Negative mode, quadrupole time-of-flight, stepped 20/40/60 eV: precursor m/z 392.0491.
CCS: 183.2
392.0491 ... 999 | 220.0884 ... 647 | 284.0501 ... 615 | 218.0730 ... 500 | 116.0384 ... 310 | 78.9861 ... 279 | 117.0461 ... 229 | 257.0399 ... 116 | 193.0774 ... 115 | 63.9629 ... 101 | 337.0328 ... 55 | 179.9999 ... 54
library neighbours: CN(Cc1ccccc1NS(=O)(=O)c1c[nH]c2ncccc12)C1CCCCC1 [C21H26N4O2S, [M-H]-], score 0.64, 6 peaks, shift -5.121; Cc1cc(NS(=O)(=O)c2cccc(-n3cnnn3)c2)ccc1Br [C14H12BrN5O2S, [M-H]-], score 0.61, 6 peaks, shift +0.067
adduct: [M-H]-
neutral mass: 393.0565
formula: C15H15N5O4S2
fragments: 78.9861 CH3O2S-, 63.9629 O2S-
smiles: CS(=O)(=O)Cc1ccccc1NS(=O)(=O)c1cccc(-n2cnnn2)c1
